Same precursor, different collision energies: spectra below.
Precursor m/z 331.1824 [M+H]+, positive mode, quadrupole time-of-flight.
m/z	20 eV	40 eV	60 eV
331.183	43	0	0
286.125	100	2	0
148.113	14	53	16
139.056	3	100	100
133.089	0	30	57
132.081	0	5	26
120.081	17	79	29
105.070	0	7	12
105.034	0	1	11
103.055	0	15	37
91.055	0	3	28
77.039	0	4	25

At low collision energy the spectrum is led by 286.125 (C17H17FNO2+); at high energy, 139.056 (C8H8FO+) takes over.
Question: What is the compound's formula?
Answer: C19H23FN2O2
Question: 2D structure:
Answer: COc1ccc(CC(=O)NC(CN(C)C)c2ccccc2)cc1F
Question: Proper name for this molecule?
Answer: N-[2-(dimethylamino)-1-phenylethyl]-2-(3-fluoro-4-methoxyphenyl)acetamide
